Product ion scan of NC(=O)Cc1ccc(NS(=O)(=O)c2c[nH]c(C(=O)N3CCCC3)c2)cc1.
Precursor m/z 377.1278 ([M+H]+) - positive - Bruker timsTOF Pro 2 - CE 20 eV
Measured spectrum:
- Abundant: 72.081 [C4H10N+] 332.107 [C16H18N3O3S+] 377.128 [C17H21N4O4S+]
- Less abundant: 98.060 [C5H8NO+] 201.070
- Low abundance: 70.065 [C4H8N+] 106.064 [C7H8N+]
